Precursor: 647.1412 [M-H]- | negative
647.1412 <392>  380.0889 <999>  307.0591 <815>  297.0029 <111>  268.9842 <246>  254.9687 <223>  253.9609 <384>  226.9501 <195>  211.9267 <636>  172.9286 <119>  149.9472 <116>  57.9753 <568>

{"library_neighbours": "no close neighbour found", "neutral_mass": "648.1511", "candidate_formulas": "C24H37ClO16S (-0.9 ppm), C32H35Cl2F5S2 (+1.1 ppm), C18H27ClF6N8O9 (-1.4 ppm), C29H34Cl2N6O3S2 (-4.0 ppm), C22H38ClN4O10PS2 (+4.5 ppm); 623 CHNOPSFCl formulas within 5 ppm", "formula": "C29H34Cl2N6O3S2", "class": "Diazinanes / Piperazines", "name": "Avatrombopag", "smiles": "O=C(Nc1nc(-c2cc(Cl)cs2)c(N2CCN(C3CCCCC3)CC2)s1)c1cnc(N2CCC(C(=O)O)CC2)c(Cl)c1", "instrument": "Orbitrap ID-X, MSn scans merged into one pseudo-MS2", "collision_energy": "merged NCE 20/40/45/60"}
